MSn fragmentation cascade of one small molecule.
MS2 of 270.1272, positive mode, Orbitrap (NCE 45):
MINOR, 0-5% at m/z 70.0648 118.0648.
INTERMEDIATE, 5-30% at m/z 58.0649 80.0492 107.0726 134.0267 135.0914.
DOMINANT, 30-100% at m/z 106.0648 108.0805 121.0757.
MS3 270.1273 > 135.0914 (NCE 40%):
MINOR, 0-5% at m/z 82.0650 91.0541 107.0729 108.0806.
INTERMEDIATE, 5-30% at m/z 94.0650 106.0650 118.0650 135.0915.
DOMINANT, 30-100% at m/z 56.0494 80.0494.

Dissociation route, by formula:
C12H20N3O2S+ -(C4H9NO2S)-> C8H11N2+
Adduct	[M+H]+
Formula	C12H19N3O2S
Smiles	CC(c1cccnc1)N(C)S(=O)(=O)N1CCCC1
